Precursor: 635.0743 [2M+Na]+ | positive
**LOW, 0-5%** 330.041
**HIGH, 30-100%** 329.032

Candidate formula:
C12H10N4O4S
Determine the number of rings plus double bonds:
10
Which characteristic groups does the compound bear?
sulfonamide, pyridine, furan
Can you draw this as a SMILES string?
Cc1oc(-c2nc(-c3ccccn3)no2)cc1S(N)(=O)=O
Instrument:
Bruker timsTOF Pro 2
CE:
stepped 20/40/60 eV
Collision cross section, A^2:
229.9
